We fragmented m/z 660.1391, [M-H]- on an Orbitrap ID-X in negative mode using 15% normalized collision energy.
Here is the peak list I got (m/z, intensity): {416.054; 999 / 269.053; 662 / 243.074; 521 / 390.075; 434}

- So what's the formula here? C32H23ClF3N7O4
- Proposed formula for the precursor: C32H22ClF3N7O4-
- Identify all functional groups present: amide, urea, benzene ring, pyridine, trifluoromethyl, aryl chloride
- Structure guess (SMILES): c1(-c2nc(-c3ccc(NC(=O)c4cccnc4)cc3Cl)no2)cccc(NC(=O)Nc2ccc(NC(=O)C3CC3)c(C(F)(F)F)c2)c1
- Identify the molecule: EGFR-IN-8
